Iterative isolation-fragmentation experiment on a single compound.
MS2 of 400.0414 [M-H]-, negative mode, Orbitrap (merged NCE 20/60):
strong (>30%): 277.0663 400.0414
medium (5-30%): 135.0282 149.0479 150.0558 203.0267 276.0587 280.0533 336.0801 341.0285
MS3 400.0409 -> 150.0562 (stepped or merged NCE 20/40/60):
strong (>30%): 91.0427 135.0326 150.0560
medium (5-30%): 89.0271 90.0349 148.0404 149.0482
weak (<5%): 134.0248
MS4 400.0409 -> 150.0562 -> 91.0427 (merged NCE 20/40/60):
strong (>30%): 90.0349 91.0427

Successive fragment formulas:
C20H15ClNO4S- -(C12H7ClO2S)-> C8H8NO2- -(C2H3O2)-> C6H5N-
Formula: C20H16ClNO4S
Smiles: COC(=O)c1ccc(NS(=O)(=O)c2ccc(-c3ccc(Cl)cc3)cc2)cc1
